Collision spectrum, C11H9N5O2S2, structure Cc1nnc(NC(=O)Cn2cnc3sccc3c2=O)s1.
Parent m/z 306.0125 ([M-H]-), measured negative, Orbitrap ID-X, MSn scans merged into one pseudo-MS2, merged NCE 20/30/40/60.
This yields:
40.0065 33
41.0143 54
57.9755 88
64.0192 45
72.9864 101
74.0036 334
80.9804 40
82.9960 38
107.9914 101
114.0128 205
147.0022 42
150.9970 999
165.0125 144
190.9917 118
233.0135 579
306.0118 571
